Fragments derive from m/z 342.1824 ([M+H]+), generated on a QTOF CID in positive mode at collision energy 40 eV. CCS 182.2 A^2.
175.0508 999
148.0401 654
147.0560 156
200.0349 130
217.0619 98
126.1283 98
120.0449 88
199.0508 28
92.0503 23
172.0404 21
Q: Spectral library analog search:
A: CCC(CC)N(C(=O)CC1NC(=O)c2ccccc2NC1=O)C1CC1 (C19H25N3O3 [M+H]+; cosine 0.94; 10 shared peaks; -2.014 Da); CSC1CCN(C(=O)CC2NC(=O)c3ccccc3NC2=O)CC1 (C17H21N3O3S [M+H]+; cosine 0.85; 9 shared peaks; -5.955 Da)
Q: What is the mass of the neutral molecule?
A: 341.1739
Q: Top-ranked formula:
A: C19H23N3O3
Q: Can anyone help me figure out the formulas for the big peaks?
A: 217.0619 C11H9N2O3+, 200.0349 C11H6NO3+, 175.0508 C9H7N2O2+, 148.0401 C8H6NO2+, 147.0560 C8H7N2O+, 126.1283 C8H16N+, 120.0449 C7H6NO+
Q: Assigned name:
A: N,N-dicyclobutyl-2-[(3S)-2,5-dioxo-2,3,4,5-tetrahydro-1H-1,4-benzodiazepin-3-yl]acetamide
Q: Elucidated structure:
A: O=C1NC(CC(=O)N(C2CCC2)C2CCC2)C(=O)Nc2ccccc21
